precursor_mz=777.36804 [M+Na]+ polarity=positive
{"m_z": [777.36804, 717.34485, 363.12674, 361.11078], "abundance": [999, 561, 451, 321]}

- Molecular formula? C38H58O15
- Which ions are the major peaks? 717.34485 C36H54NaO13+, 363.12674 C13H24NaO10+, 361.11078 C13H22NaO10+
- Which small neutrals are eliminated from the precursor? C2H4O2 (acetic acid) to 717.34485
- What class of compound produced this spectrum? Steroids and steroid derivatives / Steroid lactones
- SMILES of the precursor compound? COC1C(O)C(C)OC(OC2C(CO)OC(OC3CC4CCC5C(CCC6(C)C(C7=CC(=O)OC7)CCC56O)C4(C)C(OC(C)=O)C3)C(O)C2O)C1O
- Instrument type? Orbitrap ID-X, MSn scans merged into one pseudo-MS2
- Collision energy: stepped or merged NCE 20/40/45/60
